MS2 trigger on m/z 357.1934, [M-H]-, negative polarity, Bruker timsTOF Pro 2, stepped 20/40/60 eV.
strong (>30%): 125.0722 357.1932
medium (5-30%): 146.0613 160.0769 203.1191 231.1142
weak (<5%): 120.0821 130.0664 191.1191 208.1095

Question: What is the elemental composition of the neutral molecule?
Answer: C19H26N4O3
Question: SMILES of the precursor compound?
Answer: CCc1ccccc1NC(=O)CN(C)CC(=O)Nc1cc(C(C)C)no1
